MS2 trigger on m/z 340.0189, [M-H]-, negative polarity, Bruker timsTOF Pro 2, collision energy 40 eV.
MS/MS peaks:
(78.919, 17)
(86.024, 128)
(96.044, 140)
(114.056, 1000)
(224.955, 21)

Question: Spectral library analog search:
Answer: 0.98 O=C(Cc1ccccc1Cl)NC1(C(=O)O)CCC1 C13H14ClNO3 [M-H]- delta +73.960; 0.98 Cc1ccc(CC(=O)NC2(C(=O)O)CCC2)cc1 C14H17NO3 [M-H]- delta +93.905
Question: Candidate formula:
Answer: C14H16BrNO4
Question: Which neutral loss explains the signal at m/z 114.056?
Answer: C9H7BrO2
Question: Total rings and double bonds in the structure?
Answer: 7
Question: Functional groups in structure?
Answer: carboxylic acid; amide; methoxy; benzene ring; aryl bromide
Question: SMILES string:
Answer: COc1ccc(Br)c(CC(=O)NC2(C(=O)O)CCC2)c1
Question: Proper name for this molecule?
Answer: 1-[2-(2-bromo-5-methoxyphenyl)acetamido]cyclobutane-1-carboxylic acid
